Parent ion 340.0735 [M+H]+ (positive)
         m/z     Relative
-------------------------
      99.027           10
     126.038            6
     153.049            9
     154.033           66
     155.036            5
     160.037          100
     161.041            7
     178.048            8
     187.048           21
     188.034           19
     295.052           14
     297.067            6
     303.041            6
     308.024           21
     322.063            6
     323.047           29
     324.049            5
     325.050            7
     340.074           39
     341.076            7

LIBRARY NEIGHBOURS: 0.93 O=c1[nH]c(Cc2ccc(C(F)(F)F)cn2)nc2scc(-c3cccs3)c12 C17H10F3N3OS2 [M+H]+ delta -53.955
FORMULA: C15H12F3N3OS
FRAGMENTS: 325.050 C14H10F3N3OS+; 323.047 C15H10F3N2OS+; 322.063 C15H11F3N3S+; 308.024 C14H7F3N2OS+; 303.041 C15H9F2N2OS+; 160.037 C7H5F3N+; 153.049 C7H9N2S+
SMILES: CCc1cc2c(=O)[nH]c(Cc3ccc(C(F)(F)F)cn3)nc2s1
NAME: 6-ethyl-2-{[5-(trifluoromethyl)pyridin-2-yl]methyl}-3H,4H-thieno[2,3-d]pyrimidin-4-one
INSTRUMENT: Bruker timsTOF Pro 2
COLLISION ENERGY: 40 eV
CCS: 174.0
